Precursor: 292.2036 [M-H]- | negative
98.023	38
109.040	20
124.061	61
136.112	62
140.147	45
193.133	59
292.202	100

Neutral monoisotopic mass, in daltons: 293.2103
Which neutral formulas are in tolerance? C16H27N3O2 (+1.9 ppm), C13H28FN3O3 (-2.0 ppm), C11H28ClN7 (+4.8 ppm), C9H24FN9O (+7.1 ppm), C13H31N3O2S (-9.6 ppm); 8 CHNOPSFCl formulas within 10 ppm
Which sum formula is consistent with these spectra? C16H27N3O2
What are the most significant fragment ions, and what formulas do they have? 136.112 C9H14N-, 109.040 C5H5N2O-
Best-matching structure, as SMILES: CCc1noc(C)c1NC(=O)N(C)C(C)C1CCCCC1
Which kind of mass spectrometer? Bruker timsTOF Pro 2
Which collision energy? 20 eV
CCS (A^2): 176.9
